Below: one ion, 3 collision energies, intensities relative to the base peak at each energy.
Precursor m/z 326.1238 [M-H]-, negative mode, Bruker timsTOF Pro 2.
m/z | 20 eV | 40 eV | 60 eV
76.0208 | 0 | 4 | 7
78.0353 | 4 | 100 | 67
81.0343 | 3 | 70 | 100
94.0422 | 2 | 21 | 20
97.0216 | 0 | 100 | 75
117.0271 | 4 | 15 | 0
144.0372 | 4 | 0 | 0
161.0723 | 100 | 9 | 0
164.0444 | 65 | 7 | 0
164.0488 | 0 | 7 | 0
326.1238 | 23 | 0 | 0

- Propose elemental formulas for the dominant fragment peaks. 164.0444 C5H5F3N3-, 161.0723 C9H9N2O-, 78.0353 C5H4N-
- Neutral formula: C14H16F3N5O
- Assigned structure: CCC(NC(=O)Nc1cnn(CC(F)(F)F)c1)c1ccncc1
- Proper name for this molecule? 1-[1-(pyridin-4-yl)propyl]-3-[1-(2,2,2-trifluoroethyl)-1H-pyrazol-4-yl]urea
